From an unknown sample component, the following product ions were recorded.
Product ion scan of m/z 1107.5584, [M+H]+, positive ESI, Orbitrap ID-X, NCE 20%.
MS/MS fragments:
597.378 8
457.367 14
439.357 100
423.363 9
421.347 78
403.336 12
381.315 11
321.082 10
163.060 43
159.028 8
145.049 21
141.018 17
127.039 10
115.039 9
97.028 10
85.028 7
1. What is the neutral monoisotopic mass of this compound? 1106.5509
2. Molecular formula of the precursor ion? C53H87O24+
3. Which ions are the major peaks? 163.060 C6H11O5+, 145.049 C6H9O4+, 141.018 C6H5O4+
4. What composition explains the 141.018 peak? C6H5O4+
5. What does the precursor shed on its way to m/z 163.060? C47H76O19
6. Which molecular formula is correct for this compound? C53H86O24
7. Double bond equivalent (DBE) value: 11
8. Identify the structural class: Prenol lipids / Terpene glycosides
9. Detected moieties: carboxylic acid; alcohol; glycoside
10. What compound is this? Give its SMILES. CC1(C)CC2C3=CCC4C5(C)CCC(OC6OC(C(=O)O)C(O)C(O)C6OC6OC(CO)C(O)C(O)C6O)C(C)(CO)C5CCC4(C)C3(C)CCC2(C)C(OC2OCC(O)C(OC3OC(CO)C(O)C(O)C3O)C2O)C1O
